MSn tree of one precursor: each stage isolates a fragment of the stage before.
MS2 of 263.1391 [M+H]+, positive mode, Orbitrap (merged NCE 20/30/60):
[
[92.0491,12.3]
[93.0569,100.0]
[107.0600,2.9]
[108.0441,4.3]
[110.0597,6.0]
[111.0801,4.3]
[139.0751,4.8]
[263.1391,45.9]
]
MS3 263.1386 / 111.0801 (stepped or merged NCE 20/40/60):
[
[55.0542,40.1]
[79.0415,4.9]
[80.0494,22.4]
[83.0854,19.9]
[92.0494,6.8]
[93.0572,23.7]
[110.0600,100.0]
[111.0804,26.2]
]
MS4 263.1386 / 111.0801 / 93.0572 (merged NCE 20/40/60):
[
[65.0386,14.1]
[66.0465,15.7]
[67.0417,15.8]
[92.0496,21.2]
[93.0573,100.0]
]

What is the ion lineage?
C14H19N2O3+, minus C7H8N2O2 gives C7H11O+
Question: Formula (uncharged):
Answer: C14H18N2O3
Question: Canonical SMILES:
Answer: O=C(NOCc1cccnc1)C12CCCC1OCC2
